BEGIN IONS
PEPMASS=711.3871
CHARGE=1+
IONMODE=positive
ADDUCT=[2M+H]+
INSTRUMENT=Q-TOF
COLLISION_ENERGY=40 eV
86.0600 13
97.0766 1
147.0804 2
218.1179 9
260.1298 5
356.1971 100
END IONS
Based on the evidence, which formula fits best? C20H25N3O3
Which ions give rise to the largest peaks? 356.1971 C20H26N3O3+, 218.1179 C13H16NO2+, 86.0600 C4H8NO+
How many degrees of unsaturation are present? 10
Can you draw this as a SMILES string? COc1ccc2c(c1)C(C(=O)N1CCOCC1c1c(C)n[nH]c1C)CC2
